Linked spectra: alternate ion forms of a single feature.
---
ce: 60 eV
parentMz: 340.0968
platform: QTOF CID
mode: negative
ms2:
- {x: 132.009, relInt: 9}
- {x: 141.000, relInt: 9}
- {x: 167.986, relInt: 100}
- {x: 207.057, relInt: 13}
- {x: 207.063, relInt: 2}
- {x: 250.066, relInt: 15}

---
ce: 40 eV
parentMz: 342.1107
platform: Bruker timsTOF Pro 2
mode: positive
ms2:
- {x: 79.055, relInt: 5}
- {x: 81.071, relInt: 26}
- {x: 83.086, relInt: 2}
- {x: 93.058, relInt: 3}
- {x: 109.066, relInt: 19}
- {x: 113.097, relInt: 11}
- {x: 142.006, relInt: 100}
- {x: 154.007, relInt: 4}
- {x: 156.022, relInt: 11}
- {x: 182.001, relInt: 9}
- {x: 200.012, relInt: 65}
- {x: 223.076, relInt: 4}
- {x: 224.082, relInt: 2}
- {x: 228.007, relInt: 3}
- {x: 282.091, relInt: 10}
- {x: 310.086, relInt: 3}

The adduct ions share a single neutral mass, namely 341.1041 from 340.0968 as [M-H]-, 341.1034 from 342.1107 as [M+H]+.
Formula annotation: C16H20ClNO5. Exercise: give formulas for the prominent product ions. from the [M+H]+ precursor, 200.012 C8H7ClNO3+; 156.022 C7H7ClNO+; 142.006 C6H5ClNO+; 109.066 C7H9O+; 81.071 C6H9+. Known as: 2-[2-chloro-4-(1-methoxycyclohexaneamido)phenoxy]acetic acid. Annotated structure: c1cc(OCC(=O)O)c(Cl)cc1NC(=O)C1(OC)CCCCC1.
